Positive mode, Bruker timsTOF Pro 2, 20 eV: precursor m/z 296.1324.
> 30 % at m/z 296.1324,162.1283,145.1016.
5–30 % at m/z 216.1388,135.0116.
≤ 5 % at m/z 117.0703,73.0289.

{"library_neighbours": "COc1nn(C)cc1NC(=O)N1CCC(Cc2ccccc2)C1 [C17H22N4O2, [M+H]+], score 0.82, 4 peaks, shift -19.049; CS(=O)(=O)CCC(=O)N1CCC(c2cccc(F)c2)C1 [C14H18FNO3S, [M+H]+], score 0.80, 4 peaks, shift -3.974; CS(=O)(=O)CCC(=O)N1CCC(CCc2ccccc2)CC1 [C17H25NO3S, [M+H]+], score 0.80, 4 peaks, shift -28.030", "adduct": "[M+H]+", "candidate_formulas": "C15H21NO3S (+3.1 ppm), C10H22ClN5OS (+6.0 ppm), C16H14FN5 (+6.1 ppm), C8H18FN7O2S (+8.3 ppm); 21 CHNOPSFCl formulas within 10 ppm", "formula": "C15H21NO3S", "fragments": "216.1388 C14H18NO+; 162.1283 C11H16N+; 145.1016 C11H13+; 135.0116 C4H7O3S+", "smiles": "CCC1c2ccccc2CCN1C(=O)CCS(C)(=O)=O", "name": "1-(1-ethyl-1,2,3,4-tetrahydroisoquinolin-2-yl)-3-methanesulfonylpropan-1-one"}
